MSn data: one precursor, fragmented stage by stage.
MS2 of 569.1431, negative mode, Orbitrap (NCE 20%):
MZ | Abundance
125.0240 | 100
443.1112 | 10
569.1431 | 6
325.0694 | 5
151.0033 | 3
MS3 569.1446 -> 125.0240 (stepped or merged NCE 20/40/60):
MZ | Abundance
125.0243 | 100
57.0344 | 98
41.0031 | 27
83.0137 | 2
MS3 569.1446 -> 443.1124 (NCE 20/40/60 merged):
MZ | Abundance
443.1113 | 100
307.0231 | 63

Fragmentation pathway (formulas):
C32H25O10- -(C26H20O7)-> C6H5O3-
C32H25O10- -(C6H6O3)-> C26H19O7-
Adduct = [M-H]-
Formula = C32H26O10
Class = Phenylpropanoids and polyketides > Flavonoids > Biflavonoids and polyflavonoids
Np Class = Shikimates and Phenylpropanoids > Flavonoids
Name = (-)-CHAMAEJASMENIN B
Smiles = c1cc(C2Oc3cc(O)cc(O)c3C(=O)C2C2C(=O)c3c(O)cc(O)cc3OC2c2ccc(OC)cc2)ccc1OC
Reported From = Stellera chamaejasme, Wikstroemia sikokiana and 1 more
